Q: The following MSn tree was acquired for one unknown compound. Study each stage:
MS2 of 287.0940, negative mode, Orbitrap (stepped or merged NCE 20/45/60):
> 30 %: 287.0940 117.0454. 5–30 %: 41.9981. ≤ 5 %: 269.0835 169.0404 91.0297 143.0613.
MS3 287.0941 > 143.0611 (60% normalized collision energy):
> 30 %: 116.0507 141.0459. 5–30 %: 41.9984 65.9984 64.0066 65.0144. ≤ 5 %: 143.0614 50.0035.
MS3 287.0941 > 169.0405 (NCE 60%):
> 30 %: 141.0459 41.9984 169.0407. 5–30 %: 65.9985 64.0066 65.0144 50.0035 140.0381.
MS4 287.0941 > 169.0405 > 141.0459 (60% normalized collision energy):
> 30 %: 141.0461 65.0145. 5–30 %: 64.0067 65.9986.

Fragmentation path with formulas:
C17H11N4O- -(C8H4N2O)-> C9H7N2-
C17H11N4O- -(C7H6N2)-> C10H5N2O- -(CO)-> C9H5N2-
Question: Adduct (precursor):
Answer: [M-H]-
Question: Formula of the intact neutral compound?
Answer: C17H12N4O
Question: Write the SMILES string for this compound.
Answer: O=C(Nc1cnc2ccccc2c1)c1ccc2nccn2c1
Question: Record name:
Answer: N-(quinolin-3-yl)imidazo[1,2-a]pyridine-6-carboxamide
